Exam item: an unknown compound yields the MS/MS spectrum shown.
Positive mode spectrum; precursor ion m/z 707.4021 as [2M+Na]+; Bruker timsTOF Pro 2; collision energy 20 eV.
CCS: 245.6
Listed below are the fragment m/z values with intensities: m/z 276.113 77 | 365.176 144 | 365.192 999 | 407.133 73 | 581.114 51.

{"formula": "C19H26N4O2", "smiles": "CN(C)c1ccc(C2CCCN2Cc2cccc(OC)c2OC)nn1"}
